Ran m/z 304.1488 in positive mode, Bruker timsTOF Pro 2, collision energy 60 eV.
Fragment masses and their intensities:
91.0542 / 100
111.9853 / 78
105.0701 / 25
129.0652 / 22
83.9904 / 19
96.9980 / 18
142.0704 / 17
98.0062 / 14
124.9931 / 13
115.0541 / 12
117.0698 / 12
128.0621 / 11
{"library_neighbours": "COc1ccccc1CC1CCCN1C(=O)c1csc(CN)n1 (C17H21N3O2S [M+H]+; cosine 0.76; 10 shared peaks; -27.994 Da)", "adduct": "[M+H]+", "candidate_formulas": "C13H22FN3O2S (-0.5 ppm), C8H23ClFN7S (+2.3 ppm), C16H21N3OS (+3.3 ppm), C14H23FNO3P (+5.2 ppm), C17H22NO2P (+8.9 ppm); 28 CHNOPSFCl formulas within 10 ppm", "formula": "C16H21N3OS", "groups": "amide; primary amine; benzene ring; thiazole", "smiles": "c1ccc(CC(C)(C)CNC(=O)c2csc(CN)n2)cc1", "name": "2-(aminomethyl)-N-(2,2-dimethyl-3-phenylpropyl)-1,3-thiazole-4-carboxamide"}
